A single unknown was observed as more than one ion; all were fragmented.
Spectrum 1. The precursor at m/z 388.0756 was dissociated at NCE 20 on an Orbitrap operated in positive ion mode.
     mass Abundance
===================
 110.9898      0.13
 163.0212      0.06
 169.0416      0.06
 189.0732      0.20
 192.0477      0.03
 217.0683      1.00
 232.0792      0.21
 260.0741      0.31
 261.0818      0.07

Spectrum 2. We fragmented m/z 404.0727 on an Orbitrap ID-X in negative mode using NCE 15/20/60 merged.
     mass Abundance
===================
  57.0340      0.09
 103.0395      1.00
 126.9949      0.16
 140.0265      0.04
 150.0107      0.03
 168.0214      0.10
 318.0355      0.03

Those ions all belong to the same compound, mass 405.0789 from 388.0756 as [M+H-H2O]+, 405.0800 from 404.0727 as [M-H]-.
Formula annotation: C20H20ClNO4S
Which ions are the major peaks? from the [M+H-H2O]+ precursor, 261.0818 C14H15NO2S+; 260.0741 C14H14NO2S+; 232.0792 C13H14NOS+; 169.0416 C9H10ClO+; 163.0212 C9H7OS+
Compound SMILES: CC(C)(Oc1ccc(Cl)cc1)C(=O)NCC(O)c1ccc(-c2ccsc2)o1
